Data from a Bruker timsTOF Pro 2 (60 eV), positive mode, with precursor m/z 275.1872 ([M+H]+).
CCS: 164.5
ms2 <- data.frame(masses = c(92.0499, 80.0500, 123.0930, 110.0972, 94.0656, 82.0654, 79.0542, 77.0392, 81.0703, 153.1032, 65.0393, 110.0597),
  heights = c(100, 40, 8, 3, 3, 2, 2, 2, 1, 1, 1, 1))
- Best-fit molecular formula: C15H22N4O
- Predicted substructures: secondary amine; urea; pyridine; piperidine
- So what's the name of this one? 3-{6-azaspiro[2.5]octan-1-yl}-1-methyl-1-[(pyridin-2-yl)methyl]urea
- Suggested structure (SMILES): CN(Cc1ccccn1)C(=O)NC1CC12CCNCC2
